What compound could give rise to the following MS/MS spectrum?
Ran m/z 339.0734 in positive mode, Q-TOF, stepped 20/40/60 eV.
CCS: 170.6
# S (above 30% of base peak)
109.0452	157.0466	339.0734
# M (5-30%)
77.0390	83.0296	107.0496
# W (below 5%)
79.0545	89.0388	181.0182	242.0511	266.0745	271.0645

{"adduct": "[M+H]+", "formula": "C14H12F2N4O2S", "smiles": "CN(Cc1cccc(OC(F)F)c1)c1nnc(-c2ccon2)s1"}
